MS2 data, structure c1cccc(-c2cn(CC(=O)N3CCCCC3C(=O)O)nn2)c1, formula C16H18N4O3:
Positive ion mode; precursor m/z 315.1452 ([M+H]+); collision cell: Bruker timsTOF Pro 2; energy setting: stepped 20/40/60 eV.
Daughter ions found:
# Large (30-100%)
315.1470 [C16H19N4O3+]
# Medium (5-30%)
84.0816 [C5H10N+] / 112.0765 [C6H10NO+] / 146.0720 [C8H8N3+] / 142.0869 [C7H12NO2+] / 91.0551 / 170.0818 [C8H12NO3+] / 128.0713 [C6H10NO2+] / 114.0920 [C6H12NO+]
# Small (0-5%)
82.0660 [C5H8N+] / 130.0660 / 204.0776 [C10H10N3O2+]
